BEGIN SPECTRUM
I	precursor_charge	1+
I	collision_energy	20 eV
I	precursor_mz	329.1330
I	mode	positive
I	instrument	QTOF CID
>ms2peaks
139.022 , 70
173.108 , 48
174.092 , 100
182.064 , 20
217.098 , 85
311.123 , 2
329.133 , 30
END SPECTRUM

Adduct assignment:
[M+H]+
Empirical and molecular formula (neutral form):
C18H20N2O2S
Structure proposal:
CCc1ccc(C(=O)NCCN2CCc3ccccc3C2=O)s1
